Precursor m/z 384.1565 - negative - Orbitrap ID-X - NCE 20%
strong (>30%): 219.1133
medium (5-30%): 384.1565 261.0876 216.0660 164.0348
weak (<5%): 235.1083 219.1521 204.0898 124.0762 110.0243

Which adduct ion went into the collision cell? [M-H]-. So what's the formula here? C20H23N3O5. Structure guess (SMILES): COc1ccc(NC(=O)C2CCCN2C(=O)C(C)NC(=O)c2ccco2)cc1.
